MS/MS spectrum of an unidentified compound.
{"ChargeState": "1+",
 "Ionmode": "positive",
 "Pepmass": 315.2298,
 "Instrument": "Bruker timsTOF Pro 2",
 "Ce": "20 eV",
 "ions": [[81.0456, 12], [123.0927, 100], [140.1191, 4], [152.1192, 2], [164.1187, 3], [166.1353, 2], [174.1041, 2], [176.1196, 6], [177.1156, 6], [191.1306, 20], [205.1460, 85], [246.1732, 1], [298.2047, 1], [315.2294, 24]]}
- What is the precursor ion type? [M+H]+
- What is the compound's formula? C17H26N6
- Suggested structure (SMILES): CC(C)n1cncc1CN1CCCC1c1ccc(N(C)C)nn1
